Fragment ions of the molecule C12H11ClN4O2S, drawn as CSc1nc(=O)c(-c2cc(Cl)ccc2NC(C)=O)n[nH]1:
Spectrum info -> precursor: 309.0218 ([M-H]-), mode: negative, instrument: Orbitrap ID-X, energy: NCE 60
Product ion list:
- +++, over 30%: 41.998 [CNO-]; 151.006; 166.006 [C8H5ClNO-]; 249.000 [C10H6ClN4S-]
- ++, 5 to 30%: 41.014; 57.975; 163.990; 176.001 [C8H3ClN3-]; 193.017; 194.012; 205.970; 267.010 [C10H8ClN4OS-]
